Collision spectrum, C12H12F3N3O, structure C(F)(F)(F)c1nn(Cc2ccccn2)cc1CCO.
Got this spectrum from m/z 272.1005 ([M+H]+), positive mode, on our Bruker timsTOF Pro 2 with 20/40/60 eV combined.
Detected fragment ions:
mz	Relative intensity	annotation
92.050	100
272.101	84	C12H13F3N3O+
254.091	37	C12H11F3N3+
212.083	18	C12H10N3O+
65.039	14
252.095	8	C12H12F2N3O+
234.084	7	C12H10F2N3+
232.089	5	C12H11FN3O+
